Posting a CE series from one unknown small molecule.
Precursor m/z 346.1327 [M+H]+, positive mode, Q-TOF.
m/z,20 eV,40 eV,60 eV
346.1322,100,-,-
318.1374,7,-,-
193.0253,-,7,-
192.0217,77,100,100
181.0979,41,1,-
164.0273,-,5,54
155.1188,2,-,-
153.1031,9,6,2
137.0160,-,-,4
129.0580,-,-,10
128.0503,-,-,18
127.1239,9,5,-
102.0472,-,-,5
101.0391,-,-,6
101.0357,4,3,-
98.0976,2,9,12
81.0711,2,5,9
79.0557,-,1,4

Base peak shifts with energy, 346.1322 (C18H21ClN3O2+) first, then 192.0217 (C10H7ClNO+) at the top of the ramp.
formula: C18H20ClN3O2
smiles: Cc1[nH]c2ccc(Cl)cc2c1C(=O)N1CC(=O)NC2CCCCC21
